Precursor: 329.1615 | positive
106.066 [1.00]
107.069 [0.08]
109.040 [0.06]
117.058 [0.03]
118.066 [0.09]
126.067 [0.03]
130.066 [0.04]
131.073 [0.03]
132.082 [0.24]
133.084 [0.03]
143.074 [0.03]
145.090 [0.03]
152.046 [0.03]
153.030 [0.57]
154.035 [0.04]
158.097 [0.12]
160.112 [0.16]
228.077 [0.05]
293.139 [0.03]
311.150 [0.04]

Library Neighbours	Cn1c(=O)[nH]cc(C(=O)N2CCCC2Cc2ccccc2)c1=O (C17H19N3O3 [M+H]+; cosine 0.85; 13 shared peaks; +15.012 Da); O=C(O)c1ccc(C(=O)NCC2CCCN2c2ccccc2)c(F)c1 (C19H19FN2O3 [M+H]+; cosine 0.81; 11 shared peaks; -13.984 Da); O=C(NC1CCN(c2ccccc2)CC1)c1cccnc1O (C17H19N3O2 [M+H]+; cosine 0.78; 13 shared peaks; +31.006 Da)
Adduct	[M+H]+
Neutral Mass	328.1535
Candidate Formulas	C14H21FN4O4 (-1.4 ppm), C17H20N4O3 (+2.1 ppm), C12H20F4N4O2 (+6.0 ppm), C14H24N4O3S (-8.2 ppm); 43 CHNOPSFCl formulas within 10 ppm
Formula	C17H20N4O3
Fragments	160.112 C11H14N+, 158.097 C11H12N+, 153.030 C6H5N2O3+, 132.082 C9H10N+, 106.066 C7H8N+
Groups	carboxylic acid, amide, aniline nitrogen, benzene ring, pyrazole
Smiles	Cn1nc(C(=O)O)cc1C(=O)NCCC1CCc2ccccc2N1
Name	1-methyl-5-{[2-(1,2,3,4-tetrahydroquinolin-2-yl)ethyl]carbamoyl}-1H-pyrazole-3-carboxylic acid
Instrument	Bruker timsTOF Pro 2
Collision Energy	40 eV
Ccs	182.8
